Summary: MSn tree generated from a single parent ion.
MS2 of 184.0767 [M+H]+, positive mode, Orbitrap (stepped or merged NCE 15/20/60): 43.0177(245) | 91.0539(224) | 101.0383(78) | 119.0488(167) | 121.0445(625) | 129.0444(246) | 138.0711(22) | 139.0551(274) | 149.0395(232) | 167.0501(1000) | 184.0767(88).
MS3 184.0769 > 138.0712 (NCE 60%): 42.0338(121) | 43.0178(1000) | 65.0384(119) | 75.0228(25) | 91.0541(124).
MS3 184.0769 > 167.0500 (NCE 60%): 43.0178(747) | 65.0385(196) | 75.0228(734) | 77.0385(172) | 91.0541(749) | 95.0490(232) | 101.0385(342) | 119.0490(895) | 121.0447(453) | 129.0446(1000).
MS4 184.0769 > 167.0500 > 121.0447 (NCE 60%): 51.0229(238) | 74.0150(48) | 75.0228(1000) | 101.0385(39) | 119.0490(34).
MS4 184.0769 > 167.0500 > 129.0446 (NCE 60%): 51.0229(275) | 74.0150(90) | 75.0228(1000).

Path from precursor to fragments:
C9H11FNO2+ -(CH2O2)-> C8H9FN+
C9H11FNO2+ -(H3N)-> C9H8FO2+ -(CH2O2)-> C8H6F+
FORMULA: C9H10FNO2
NAME: 2-amino-2-(2-fluorophenyl)propanoic Acid
SMILES: CC(N)(C(=O)O)c1ccccc1F
